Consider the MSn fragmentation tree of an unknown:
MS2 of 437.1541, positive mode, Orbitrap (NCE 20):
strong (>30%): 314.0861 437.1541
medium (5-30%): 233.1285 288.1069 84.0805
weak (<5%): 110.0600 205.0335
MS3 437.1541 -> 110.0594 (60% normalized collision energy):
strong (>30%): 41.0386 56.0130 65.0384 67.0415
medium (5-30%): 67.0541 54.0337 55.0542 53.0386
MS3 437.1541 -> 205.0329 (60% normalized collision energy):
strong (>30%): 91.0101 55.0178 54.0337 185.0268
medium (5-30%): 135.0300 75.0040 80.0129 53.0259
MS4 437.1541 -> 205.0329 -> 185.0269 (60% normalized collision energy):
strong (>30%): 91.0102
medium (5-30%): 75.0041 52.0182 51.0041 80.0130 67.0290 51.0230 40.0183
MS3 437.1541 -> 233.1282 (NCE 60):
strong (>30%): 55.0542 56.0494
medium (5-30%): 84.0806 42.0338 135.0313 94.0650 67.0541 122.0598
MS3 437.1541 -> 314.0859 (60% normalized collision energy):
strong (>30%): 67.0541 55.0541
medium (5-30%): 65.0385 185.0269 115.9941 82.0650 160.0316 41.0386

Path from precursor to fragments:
C19H20F3N6O3+ -(C13H12F3N5O2)-> C6H8NO+
C19H20F3N6O3+ -(C13H16N2O2)-> C6H4F3N4O+ -(FH)-> C6H3F2N4O+
C19H20F3N6O3+ -(C6H3F3N4O)-> C13H17N2O2+
C19H20F3N6O3+ -(C7H9NO)-> C12H11F3N5O2+
Q: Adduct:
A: [M+H]+
Q: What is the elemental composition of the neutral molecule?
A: C19H19F3N6O3
Q: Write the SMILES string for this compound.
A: COc1ccccc1NC(=O)N1CCC(COc2ccc3nnc(C(F)(F)F)n3n2)C1
